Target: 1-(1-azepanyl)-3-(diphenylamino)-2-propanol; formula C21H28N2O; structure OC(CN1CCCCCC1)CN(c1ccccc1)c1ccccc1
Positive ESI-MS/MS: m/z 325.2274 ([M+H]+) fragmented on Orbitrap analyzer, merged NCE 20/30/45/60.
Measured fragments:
s, > 30 %:
58.0649 [C3H8N+]	112.1117 [C7H14N+]	156.1381 [C9H18NO+]	182.0962 [C13H12N+]	325.2273 [C21H29N2O+]
m, 5–30 %:
95.0488 [C6H7O+]	104.0491 [C7H6N+]	208.1120 [C15H14N+]	226.1228 [C15H16NO+]
w, ≤ 5 %:
44.0493 [C2H6N+]	55.0540 [C4H7+]	105.0444	193.0884 [C14H11N+]
